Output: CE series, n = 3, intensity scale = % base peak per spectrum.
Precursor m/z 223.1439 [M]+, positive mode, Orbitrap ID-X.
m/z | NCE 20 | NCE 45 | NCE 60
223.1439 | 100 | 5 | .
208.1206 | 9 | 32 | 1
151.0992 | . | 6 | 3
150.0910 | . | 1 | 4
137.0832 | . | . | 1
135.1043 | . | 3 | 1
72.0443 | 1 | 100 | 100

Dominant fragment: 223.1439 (C12H19N2O2+) at low energy, 72.0443 (C3H6NO+) at high energy.
Assigned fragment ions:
208.1206 C11H16N2O2+; 72.0443 C3H6NO+
Predicted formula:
C12H19N2O2+
Structural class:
Phenoxy compounds
Structure, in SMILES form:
CN(C)C(=O)Oc1cccc([N+](C)(C)C)c1
Identify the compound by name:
Neostigmine
